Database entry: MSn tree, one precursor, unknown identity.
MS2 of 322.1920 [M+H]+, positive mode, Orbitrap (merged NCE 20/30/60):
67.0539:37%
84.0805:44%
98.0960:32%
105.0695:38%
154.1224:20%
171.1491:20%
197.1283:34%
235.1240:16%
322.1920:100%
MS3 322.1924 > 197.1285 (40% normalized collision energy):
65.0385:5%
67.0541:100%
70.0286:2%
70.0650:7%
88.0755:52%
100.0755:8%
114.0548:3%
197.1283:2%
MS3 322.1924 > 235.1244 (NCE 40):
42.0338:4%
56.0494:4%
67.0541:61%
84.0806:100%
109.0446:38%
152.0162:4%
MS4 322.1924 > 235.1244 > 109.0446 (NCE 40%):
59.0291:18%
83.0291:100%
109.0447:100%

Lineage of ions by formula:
C17H25FN3O2+ -(C7H8FN)-> C10H17N2O2+
C17H25FN3O2+ -(C4H9NO)-> C13H16FN2O+ -(C6H10N2O)-> C7H6F+
Q: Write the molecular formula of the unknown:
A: C17H24FN3O2
Q: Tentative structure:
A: O=C(NCc1ccc(F)cc1)NCC1(N2CCOCC2)CCC1
